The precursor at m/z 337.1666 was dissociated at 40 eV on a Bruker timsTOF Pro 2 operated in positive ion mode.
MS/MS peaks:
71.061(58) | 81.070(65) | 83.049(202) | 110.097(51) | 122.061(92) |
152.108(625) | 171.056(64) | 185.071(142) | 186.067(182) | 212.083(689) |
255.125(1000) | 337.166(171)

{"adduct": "[M+H]+", "formula": "C19H20N4O2", "fragments": "255.125 C14H15N4O+, 212.083 C12H10N3O+, 186.067 C10H8N3O+, 152.108 C9H14NO+, 83.049 C5H7O+", "smiles": "CC1CC1C(=O)N1CCN(c2ncnc3c2oc2ccccc23)CC1"}
